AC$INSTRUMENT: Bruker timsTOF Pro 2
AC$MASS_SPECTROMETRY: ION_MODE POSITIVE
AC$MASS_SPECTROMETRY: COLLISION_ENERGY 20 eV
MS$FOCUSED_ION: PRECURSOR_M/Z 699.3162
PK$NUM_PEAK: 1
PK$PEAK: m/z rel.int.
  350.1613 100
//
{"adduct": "[2M+H]+", "formula": "C19H19N5O2", "fragments": "350.1613 C19H20N5O2+"}
